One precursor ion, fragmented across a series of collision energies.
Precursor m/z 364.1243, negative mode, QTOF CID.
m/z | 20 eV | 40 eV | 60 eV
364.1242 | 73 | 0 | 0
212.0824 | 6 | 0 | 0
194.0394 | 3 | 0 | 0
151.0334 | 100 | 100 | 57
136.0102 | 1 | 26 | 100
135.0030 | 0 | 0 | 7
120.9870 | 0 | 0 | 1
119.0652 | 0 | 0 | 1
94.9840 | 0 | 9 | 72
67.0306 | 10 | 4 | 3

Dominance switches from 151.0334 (C7H7N2S-) to 136.0102 (C6H4N2S-) across the collision energy range.
- Ion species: [M-H]-
- Fragmentation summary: 151.0334 C7H7N2S-, 136.0102 C6H4N2S-, 67.0306 C3H3N2-
- Best-fit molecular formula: C19H19N5OS
- Proper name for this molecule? 1,3-dimethyl-N-({2-[(1H-pyrazol-1-yl)methyl]phenyl}methyl)-1H-thieno[2,3-c]pyrazole-5-carboxamide
- Tentative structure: Cc1nn(C)c2sc(C(=O)NCc3ccccc3Cn3cccn3)cc12
